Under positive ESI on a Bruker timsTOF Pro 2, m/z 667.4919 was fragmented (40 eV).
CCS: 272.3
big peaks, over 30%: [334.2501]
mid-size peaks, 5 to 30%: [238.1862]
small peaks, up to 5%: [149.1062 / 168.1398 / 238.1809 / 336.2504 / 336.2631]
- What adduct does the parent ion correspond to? [2M+H]+
- Molecular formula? C19H31N3O2
- Determine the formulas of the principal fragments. 334.2501 C19H32N3O2+; 168.1398 C10H18NO+
- Groups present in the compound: amide; piperidine; pyrazole
- Proposed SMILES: Cc1c(C2OCCC2C(=O)N2CCCC(C(C)(C)C)C2)cnn1C
